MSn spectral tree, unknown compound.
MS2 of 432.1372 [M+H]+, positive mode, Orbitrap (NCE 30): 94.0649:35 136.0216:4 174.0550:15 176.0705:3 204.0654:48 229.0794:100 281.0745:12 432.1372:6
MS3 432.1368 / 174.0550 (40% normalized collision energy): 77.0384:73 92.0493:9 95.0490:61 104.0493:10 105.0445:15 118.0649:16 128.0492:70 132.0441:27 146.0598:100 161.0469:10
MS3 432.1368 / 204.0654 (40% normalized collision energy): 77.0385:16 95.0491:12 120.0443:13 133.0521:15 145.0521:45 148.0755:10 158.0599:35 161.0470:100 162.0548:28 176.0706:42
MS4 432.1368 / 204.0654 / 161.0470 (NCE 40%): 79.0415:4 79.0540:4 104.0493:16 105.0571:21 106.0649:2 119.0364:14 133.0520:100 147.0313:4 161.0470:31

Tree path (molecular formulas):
C24H22N3O3S+, minus C14H14N2OS gives C10H8NO2+
C24H22N3O3S+, minus C13H12N2S gives C11H10NO3+, minus C2H3O gives C9H7NO2+
{"formula": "C24H21N3O3S", "smiles": "COc1ccccc1NC(=O)CC1SC(=Nc2ccccc2)N(c2ccccc2)C1=O"}
